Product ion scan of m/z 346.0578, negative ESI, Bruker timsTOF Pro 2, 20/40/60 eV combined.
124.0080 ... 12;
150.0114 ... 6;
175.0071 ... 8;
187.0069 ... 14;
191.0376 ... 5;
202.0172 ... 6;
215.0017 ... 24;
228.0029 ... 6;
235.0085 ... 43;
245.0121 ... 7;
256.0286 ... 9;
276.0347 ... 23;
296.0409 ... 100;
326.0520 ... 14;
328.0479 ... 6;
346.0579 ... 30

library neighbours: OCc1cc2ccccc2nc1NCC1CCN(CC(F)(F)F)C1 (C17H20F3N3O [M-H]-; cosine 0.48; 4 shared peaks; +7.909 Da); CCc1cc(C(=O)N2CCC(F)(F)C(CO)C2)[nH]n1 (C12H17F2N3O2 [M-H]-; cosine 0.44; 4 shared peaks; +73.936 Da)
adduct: [M-H]-
candidate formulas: C14H13ClF3N3O2 (+0.7 ppm), C10H6F5N9 (-4.5 ppm), C11H13F4NO7 (+6.5 ppm), C14H19Cl2N3OS (+7.2 ppm), C20H13NO3S (+10.0 ppm); 97 CHNOPSFCl formulas within 10 ppm
formula: C14H13ClF3N3O2
rdbe: 8
groups: amide, alcohol, benzene ring, pyrazole, trifluoromethyl, aryl chloride
smiles: Cc1nn(-c2ccc(Cl)cc2)cc1C(=O)NC(CO)C(F)(F)F
name: 1-(4-chlorophenyl)-3-methyl-N-[(2R)-1,1,1-trifluoro-3-hydroxypropan-2-yl]-1H-pyrazole-4-carboxamide
